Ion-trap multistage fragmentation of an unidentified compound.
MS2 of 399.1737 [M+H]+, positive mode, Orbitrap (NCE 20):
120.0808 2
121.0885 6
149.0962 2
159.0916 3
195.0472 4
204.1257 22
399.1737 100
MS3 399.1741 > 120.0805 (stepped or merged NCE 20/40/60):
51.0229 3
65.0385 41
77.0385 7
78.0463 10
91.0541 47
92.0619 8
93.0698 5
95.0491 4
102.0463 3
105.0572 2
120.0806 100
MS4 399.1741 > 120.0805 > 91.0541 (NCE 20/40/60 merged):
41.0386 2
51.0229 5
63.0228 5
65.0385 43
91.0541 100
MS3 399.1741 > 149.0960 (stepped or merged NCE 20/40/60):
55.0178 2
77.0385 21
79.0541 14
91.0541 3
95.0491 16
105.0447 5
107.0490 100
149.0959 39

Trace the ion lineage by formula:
C22H27N2O3S+ -(C14H17NO3S)-> C8H10N+ -(CH3N)-> C7H7+
Identify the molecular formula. C22H26N2O3S. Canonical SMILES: Cc1ccc(N2CC(CNS(=O)(=O)c3ccc4c(c3)CCCC4)CC2=O)cc1.
